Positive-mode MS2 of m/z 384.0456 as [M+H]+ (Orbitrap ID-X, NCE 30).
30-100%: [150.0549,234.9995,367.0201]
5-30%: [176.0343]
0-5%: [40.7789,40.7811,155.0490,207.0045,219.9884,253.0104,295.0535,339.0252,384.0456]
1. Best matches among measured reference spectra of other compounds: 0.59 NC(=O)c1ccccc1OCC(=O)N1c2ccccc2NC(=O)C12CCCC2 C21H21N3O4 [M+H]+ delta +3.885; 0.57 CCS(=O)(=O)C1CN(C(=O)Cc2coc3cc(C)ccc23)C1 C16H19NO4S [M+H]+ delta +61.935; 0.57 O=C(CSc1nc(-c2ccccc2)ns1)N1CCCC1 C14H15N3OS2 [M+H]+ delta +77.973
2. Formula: C18H13N3O3S2
3. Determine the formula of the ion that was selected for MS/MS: C18H14N3O3S2+
4. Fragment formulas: 367.0201 C18H11N2O3S2+, 234.9995 C10H7N2OS2+, 150.0549 C8H8NO2+
5. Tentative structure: O=C1NC(c2ccc3c(c2)OCO3)Nc2c1sc(=S)n2-c1ccccc1
